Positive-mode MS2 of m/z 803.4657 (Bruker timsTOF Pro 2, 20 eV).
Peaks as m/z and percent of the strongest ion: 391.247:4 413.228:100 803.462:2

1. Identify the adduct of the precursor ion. [2M+Na]+
2. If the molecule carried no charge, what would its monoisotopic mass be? 390.2379
3. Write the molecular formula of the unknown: C19H30N6O3
4. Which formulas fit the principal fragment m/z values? 413.228 C19H30N6NaO3+
